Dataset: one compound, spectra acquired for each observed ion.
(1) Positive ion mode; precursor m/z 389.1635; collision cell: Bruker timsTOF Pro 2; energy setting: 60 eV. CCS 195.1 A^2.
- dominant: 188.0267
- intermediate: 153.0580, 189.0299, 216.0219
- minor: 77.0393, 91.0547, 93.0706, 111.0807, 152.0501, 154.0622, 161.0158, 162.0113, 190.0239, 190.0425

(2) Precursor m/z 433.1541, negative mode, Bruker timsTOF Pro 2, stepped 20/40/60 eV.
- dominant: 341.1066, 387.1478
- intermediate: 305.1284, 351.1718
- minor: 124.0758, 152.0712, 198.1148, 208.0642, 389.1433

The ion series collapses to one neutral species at 388.1562 from 389.1635 as [M+H]+; 388.1559 from 433.1541 as [M+HCOO]-.
Composition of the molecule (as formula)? C21H25ClN2O3
Propose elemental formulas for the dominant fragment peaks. from the [M+H]+ precursor, 216.0219 C12H7ClNO+, 190.0425 C11H9ClN+, 188.0267 C11H7ClN+, 153.0580 C11H7N+
Please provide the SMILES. CCOC1CC(O)(CNC(=O)c2cc(-c3ccccn3)ccc2Cl)C1(C)C
